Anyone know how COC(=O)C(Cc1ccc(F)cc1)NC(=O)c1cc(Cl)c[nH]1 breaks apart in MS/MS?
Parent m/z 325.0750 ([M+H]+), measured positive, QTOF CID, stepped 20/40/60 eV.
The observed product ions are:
91.0549|9
99.9956|6
101.0398|4
118.0658|22
121.0454|6
127.9905|15
138.0723|100
139.0565|9
181.0659|4
198.0932|57
265.0534|5
CCS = 167.9
